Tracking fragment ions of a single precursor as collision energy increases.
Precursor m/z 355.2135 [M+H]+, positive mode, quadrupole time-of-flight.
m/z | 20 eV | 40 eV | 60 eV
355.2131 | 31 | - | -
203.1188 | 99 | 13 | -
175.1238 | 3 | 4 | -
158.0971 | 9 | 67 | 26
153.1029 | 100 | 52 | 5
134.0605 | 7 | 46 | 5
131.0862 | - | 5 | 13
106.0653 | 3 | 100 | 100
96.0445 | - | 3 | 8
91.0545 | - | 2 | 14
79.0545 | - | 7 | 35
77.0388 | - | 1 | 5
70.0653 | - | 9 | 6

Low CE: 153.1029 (C8H13N2O+) most intense. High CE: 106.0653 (C7H8N+) most intense.
{"fragments": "203.1188 C12H15N2O+; 158.0971 C11H12N+; 153.1029 C8H13N2O+; 134.0605 C8H8NO+; 131.0862 C10H11+; 106.0653 C7H8N+; 91.0545 C7H7+; 79.0545 C6H7+", "formula": "C20H26N4O2", "name": "2-[3-({2-[(dimethylamino)methyl]pyridin-4-yl}oxy)pyrrolidin-1-yl]-2-phenylacetamide", "smiles": "CN(C)Cc1cc(OC2CCN(C(C(N)=O)c3ccccc3)C2)ccn1"}
